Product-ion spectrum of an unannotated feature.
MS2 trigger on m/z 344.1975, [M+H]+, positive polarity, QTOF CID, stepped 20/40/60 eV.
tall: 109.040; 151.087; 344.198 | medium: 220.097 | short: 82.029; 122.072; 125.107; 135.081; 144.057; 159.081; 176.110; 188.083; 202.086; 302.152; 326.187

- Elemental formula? C19H25N3O3
- Canonical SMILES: COc1cccc(C2CC(O)CN2C(=O)c2cnn(C(C)C)c2C)c1
